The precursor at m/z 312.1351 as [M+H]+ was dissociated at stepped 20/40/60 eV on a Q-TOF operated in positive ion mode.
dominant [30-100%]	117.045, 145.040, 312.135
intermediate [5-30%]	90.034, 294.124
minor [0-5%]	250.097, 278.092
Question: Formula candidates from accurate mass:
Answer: C12H20F3N3OS (-0.3 ppm), C17H17N3O3 (+2.7 ppm), C11H19F2N3O5 (-4.7 ppm), C11H18N7O2P (+6.0 ppm); 36 CHNOPSFCl formulas within 10 ppm
Question: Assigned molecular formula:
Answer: C17H17N3O3
Question: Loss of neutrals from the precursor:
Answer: H2O (water) to 294.124
Question: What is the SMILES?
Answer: COc1cc(C)c(NC(=O)c2cn3ccccc3n2)cc1OC
